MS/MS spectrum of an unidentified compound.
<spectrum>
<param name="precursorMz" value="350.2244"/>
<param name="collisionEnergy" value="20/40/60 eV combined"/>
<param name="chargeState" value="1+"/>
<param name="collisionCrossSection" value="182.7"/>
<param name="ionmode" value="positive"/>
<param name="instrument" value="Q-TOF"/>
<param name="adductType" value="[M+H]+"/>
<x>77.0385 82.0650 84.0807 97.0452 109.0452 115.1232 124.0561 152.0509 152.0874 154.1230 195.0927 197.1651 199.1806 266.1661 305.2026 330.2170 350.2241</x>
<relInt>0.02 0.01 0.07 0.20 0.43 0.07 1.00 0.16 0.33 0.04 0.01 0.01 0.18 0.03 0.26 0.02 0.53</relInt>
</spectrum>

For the [M+H]+ case the neutral comes to 350.2244 - 1.0073 = 349.2171 Da.
Accurate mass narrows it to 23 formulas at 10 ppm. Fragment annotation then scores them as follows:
C12H28FN9S -0.3 ppm, 81%
C19H28FN3O2 +1.6 ppm, 99%
C12H25F2N9O +6.0 ppm, 94%
C14H26F3N7 -8.7 ppm, 81%
C15H24FN9 +9.3 ppm, 83%
Scoring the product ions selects C19H28FN3O2 (mass error +1.6 ppm, RDBE 7).
Candidate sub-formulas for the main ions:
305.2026 C18H26FN2O+, loss of formamide (or NH3 + CO) (CH3NO)
152.0874 C9H11FN+, loss of C10H18N2O2
124.0561 C7H7FN+, loss of C12H22N2O2
109.0452 C7H6F+, loss of C12H23N3O2; fluorobenzyl
97.0452 C6H6F+, loss of C13H23N3O2
Parts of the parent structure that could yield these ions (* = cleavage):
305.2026 *C(c1ccc(F)cc1)N(C)CC1CCN(C(=O)CCCC)C1
152.0874 *CN(C)C(*)c1ccc(F)cc1
109.0452 *C(*)c1ccc(F)cc1
97.0452 *c1ccc(F)cc1
Matched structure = 2-(4-fluorophenyl)-2-{methyl[(1-pentanoylpyrrolidin-3-yl)methyl]amino}acetamide, C19H28FN3O2, CCCCC(=O)N1CCC(CN(C)C(C(N)=O)c2ccc(F)cc2)C1
